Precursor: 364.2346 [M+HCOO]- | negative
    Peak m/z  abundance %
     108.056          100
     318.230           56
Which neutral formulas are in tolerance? C16H33NO5 (+1.6 ppm), C17H29N5O (-2.5 ppm), C14H30FN5O2 (-6.1 ppm), C16H34ClN3O (-8.3 ppm), C20H33NS (+9.5 ppm); 8 CHNOPSFCl formulas within 10 ppm
Candidate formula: C17H29N5O
Fragment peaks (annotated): 318.230 C17H28N5O-; 108.056 C5H6N3-
SMILES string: CC(C)C(C(=O)NCCn1cnnc1C1CC1)N1CCCCC1
Instrument: Bruker timsTOF Pro 2
Energy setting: stepped 20/40/60 eV
CCS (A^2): 192.5
